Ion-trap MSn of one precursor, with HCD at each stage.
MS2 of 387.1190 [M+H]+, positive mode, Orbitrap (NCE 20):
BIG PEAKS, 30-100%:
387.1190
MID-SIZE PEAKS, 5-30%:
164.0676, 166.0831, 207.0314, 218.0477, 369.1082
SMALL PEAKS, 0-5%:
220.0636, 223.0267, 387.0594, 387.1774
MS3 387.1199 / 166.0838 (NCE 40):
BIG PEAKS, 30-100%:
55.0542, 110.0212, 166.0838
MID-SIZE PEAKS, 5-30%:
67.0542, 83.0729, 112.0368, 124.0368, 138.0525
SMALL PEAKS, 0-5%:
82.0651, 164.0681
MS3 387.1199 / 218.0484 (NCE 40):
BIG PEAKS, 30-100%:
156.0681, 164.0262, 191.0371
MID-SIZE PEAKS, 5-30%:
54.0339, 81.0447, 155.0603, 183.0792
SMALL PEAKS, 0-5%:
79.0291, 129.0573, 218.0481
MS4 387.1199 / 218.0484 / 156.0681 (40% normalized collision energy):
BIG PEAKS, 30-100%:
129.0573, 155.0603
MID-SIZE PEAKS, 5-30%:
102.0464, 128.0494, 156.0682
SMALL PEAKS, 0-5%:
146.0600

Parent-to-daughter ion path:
C17H19ClF3N4O+, minus C10H8ClN3O gives C7H11F3N+
C17H19ClF3N4O+, minus C6H10F3NO gives C11H9ClN3+
FORMULA: C17H18ClF3N4O
SMILES: O=C(NCC1CCN(CC(F)(F)F)C1)c1cc(-c2ccccc2Cl)n[nH]1
